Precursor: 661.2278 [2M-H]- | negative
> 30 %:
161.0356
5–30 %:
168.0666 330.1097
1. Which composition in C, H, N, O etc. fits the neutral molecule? C16H17N3O5
2. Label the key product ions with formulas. 330.1097 C16H16N3O5-, 168.0666 C8H10NO3-, 161.0356 C8H5N2O2-
3. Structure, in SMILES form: O=C(O)C1CCN(C(=O)CCn2c(=O)[nH]c(=O)c3ccccc32)C1
4. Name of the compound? 1-[3-(2,4-dioxo-1,2,3,4-tetrahydroquinazolin-1-yl)propanoyl]pyrrolidine-3-carboxylic acid
5. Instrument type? Bruker timsTOF Pro 2
6. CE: 40 eV
7. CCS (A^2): 233.4
